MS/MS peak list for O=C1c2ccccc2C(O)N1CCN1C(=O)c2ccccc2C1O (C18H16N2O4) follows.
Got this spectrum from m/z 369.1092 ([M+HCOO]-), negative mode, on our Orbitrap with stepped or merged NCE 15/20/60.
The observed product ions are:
41.9980 [15] 44.9977 [3] 120.0448 [41] 146.0240 [34] 146.0602 [3] 267.1129 [2] 321.0878 [3] 323.1036 [100]
